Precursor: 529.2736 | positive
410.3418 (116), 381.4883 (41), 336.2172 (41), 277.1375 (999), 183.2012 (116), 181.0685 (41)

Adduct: [2M+Na]+
Formula: C12H19N3O3
Rdbe: 5
Instrument: Bruker timsTOF Pro 2
Collision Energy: 40 eV
Ccs: 232.0
